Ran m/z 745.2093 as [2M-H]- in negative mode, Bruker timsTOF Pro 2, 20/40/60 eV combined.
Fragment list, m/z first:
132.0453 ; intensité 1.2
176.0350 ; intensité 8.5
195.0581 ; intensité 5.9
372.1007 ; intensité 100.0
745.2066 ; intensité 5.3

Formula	C20H20ClNO4
Smiles	Clc1cccc(C2(C(=O)NCc3cccc(C(=O)O)c3)CCOCC2)c1
